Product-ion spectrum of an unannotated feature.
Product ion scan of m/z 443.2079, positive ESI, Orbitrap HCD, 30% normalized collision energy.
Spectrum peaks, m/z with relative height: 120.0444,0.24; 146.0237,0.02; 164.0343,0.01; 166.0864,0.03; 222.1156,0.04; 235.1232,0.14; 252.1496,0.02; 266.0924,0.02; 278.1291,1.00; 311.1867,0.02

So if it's [M+H]+, the molecule itself is 443.2079 - 1.0073 = 442.2006 Da.
Searched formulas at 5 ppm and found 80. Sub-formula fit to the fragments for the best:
C26H26N4O3 +0.3 ppm, 100%
C19H26N10OS -1.3 ppm, 100%
C21H27ClN8O +2.2 ppm, 99%
C23H27FN4O4 -2.3 ppm, 100%
Equal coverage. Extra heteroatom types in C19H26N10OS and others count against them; C26H26N4O3 stands (+0.3 ppm, RDBE 16).
My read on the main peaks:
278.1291 C17H16N3O+, loss of C9H11NO2
235.1232 C16H15N2+, loss of C10H12N2O3
222.1156 C15H14N2+, loss of C11H13N2O3
166.0864 C9H12NO2+, loss of C17H15N3O
120.0444 C7H6NO+, loss of C19H21N3O2
This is ETHYL 2-({[2-(1-METHYL-1H-INDOL-3-YL)-2-(PYRIDIN-3-YL)ETHYL]CARBAMOYL}AMINO)BENZOATE (C26H26N4O3): CCOC(=O)c1ccccc1NC(=O)NCC(c1cccnc1)c1cn(C)c2ccccc12
Why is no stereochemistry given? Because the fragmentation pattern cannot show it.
